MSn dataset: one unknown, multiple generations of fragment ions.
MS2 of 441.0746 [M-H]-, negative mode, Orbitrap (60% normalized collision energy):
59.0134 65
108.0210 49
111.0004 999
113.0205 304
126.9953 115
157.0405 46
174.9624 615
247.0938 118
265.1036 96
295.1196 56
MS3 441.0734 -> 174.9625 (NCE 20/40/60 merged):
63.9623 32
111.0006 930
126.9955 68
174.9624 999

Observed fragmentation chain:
C21H20ClF2O4S- -(C15H16F2O2)-> C6H4ClO2S-
formula	C21H21ClF2O4S
class	Lipids and lipid-like molecules > Fatty Acyls > Fatty acids and conjugates
smiles	O=C(O)CCC1CCC(c2cc(F)ccc2F)(S(=O)(=O)c2ccc(Cl)cc2)CC1
